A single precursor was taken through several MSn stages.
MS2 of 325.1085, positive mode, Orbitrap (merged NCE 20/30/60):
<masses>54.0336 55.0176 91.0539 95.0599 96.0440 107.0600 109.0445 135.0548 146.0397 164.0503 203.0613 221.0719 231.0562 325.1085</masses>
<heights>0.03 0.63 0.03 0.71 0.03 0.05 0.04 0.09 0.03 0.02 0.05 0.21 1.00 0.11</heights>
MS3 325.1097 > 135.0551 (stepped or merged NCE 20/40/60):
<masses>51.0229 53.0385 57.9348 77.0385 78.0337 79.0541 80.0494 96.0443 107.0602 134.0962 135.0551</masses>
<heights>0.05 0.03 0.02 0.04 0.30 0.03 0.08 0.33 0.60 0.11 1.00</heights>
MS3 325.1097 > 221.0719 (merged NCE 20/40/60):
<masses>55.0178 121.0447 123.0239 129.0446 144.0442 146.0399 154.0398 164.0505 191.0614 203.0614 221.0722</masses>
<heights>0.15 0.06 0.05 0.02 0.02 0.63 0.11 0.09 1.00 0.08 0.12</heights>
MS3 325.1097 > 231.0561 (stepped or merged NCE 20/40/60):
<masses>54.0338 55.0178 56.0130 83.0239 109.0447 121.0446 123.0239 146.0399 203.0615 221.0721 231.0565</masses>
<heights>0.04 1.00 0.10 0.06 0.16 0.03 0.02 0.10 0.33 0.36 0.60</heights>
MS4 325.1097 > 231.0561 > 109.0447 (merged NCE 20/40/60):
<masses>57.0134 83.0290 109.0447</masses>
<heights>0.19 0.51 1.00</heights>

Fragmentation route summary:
C17H14FN4O2+ -(C10H7FN2O)-> C7H7N2O+
C17H14FN4O2+ -(C5H6N2)-> C12H8FN2O2+
Which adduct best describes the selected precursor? [M+H]+. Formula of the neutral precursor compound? C17H13FN4O2. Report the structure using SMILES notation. O=C(Cn1cnc(-c2ccc(F)cc2)cc1=O)Nc1ccccn1.
